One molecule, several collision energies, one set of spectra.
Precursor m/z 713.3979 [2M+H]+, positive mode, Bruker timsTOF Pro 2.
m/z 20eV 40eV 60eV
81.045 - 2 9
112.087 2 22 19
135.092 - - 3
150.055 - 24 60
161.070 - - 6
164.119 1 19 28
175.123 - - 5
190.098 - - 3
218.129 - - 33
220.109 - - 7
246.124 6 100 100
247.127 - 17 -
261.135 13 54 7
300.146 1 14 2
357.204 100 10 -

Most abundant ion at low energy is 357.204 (C18H25N6O2+); at high energy it is 246.124 (C13H16N3O2+).
{"fragments": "357.204 C18H25N6O2+, 300.146 C15H18N5O2+, 261.135 C13H17N4O2+, 246.124 C13H16N3O2+, 218.129 C12H16N3O+, 164.119 C9H14N3+, 150.055 C8H8NO2+, 112.087 C5H10N3+", "formula": "C18H24N6O2", "smiles": "Cc1c(C2C(C(=O)N(C)Cc3cc[nH]n3)CC(=O)N2C2CC2)cnn1C"}
